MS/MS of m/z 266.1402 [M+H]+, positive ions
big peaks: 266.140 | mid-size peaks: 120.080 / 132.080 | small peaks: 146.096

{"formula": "C15H15N5", "fragments": "146.096 C10H12N+; 132.080 C9H10N+; 120.080 C8H10N+", "groups": "nitrile, pyridine, piperidine", "smiles": "n1ccc(C2CCCN(c3cncc(C#N)n3)C2)cc1", "instrument": "Orbitrap ID-X", "collision_energy": "20% (normalized)"}
